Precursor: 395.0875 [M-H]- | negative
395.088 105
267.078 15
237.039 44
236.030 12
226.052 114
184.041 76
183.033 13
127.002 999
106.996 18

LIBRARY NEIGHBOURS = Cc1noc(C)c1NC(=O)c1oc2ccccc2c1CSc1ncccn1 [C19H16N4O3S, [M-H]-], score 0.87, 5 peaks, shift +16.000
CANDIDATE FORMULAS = C14H17N6O6P (+0.1 ppm), C21H17FN2O3S (+1.0 ppm), C19H21ClO7 (-7.1 ppm), C14H24ClF3O5S (-9.4 ppm); 213 CHNOPSFCl formulas within 10 ppm
FORMULA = C21H17FN2O3S
RDBE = 14
GROUPS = amide; thioether; benzene ring; furan; aryl fluoride
SMILES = c1ccc2oc(C(=O)Nc3c(C)noc3C)c(CSc3ccccc3F)c2c1
INSTRUMENT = Bruker timsTOF Pro 2
COLLISION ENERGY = 20/40/60 eV combined
CCS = 192.0
